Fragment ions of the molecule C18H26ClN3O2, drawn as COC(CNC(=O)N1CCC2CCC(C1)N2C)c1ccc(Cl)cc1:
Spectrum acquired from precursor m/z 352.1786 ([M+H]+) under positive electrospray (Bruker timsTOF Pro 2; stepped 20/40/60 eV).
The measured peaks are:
ProductMz intensity
352.1795  860
320.1537  262
167.1189  999
141.1395  44
125.0719  54
113.0719  53
111.0562  106
99.0560   55
